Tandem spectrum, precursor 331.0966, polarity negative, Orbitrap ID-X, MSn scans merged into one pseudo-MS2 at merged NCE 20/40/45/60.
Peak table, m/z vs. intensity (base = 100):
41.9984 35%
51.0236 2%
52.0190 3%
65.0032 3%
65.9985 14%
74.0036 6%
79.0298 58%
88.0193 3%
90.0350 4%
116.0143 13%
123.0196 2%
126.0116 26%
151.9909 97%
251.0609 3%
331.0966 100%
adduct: [M-H]-
formula: C16H17ClN4O2
smiles: CC(C)CNC(=O)c1ccc(NC(=O)c2ccnnc2)cc1Cl
